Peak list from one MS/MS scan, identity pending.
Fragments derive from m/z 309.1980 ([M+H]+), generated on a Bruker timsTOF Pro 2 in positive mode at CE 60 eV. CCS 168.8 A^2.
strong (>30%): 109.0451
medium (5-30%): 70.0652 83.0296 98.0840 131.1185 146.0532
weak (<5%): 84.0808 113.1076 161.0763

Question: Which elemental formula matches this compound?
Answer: C17H25FN2O2
Question: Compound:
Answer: 4-(3-fluorophenyl)-1-[2-(hydroxymethyl)-4-methylpiperazin-1-yl]-3-methylbutan-1-one
Question: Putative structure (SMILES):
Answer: c1ccc(CC(C)CC(=O)N2CCN(C)CC2CO)cc1F
